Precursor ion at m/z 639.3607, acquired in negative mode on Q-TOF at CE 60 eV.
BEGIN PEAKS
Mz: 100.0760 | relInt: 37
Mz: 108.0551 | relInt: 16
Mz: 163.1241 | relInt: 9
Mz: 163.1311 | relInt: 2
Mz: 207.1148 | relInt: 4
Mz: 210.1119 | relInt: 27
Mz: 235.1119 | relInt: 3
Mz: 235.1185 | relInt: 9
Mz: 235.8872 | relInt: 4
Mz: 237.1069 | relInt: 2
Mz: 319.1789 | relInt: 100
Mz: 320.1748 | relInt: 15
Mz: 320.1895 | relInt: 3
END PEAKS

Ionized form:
[2M-H]-
Formula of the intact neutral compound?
C16H24N4O3
Can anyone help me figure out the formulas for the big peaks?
319.1789 C16H23N4O3-, 108.0551 C5H6N3-, 100.0760 C5H10NO-
Propose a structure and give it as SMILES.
CC(C)CC(=O)NC1CC(C(=O)O)CC1n1cc(C2CC2)nn1
